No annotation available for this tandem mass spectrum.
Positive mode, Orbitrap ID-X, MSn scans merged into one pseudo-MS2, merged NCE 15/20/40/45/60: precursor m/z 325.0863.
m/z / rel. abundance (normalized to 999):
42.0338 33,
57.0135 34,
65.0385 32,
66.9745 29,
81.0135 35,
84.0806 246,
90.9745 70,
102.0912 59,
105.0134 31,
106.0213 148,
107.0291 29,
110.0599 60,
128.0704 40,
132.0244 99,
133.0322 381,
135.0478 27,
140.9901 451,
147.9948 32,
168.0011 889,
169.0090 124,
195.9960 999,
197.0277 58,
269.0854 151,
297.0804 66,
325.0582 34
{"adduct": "[M+H]+", "neutral_mass": "324.0789", "formula": "C14H14ClFN4O2", "smiles": "CCC1(O)CN(C(=O)c2cn(-c3cccc(Cl)c3F)nn2)C1"}
